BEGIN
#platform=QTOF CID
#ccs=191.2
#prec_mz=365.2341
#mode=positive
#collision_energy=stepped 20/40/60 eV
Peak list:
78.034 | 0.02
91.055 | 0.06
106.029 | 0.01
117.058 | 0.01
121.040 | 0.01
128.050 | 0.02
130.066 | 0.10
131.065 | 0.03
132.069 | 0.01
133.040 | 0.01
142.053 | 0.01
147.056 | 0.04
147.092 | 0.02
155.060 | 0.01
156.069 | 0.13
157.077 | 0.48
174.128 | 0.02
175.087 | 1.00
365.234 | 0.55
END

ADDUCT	[M+H]+
NEUTRAL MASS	364.2263
PRECURSOR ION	C22H29N4O+
FRAGMENTS	175.087 C10H11N2O+; 157.077 C10H9N2+; 156.069 C10H8N2+
DIAGNOSTIC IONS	91.055 = benzyl/tropylium
FORMULA	C22H28N4O
RDBE	11
GROUPS	amide, tertiary amine, aniline nitrogen, benzene ring, pyridine, piperidine, pyrrolidine
SMILES	O=C(NC1CCN(Cc2ccccc2)CC1)c1cccnc1N1CCCC1
